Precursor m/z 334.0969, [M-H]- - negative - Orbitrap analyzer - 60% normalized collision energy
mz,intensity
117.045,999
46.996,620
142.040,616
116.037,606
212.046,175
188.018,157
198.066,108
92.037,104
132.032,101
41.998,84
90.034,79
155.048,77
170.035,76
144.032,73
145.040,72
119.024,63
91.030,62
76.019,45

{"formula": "C14H17N5O3S", "smiles": "COC(=O)C(CCSC)NC(=O)c1ccc(-n2cnnn2)cc1"}
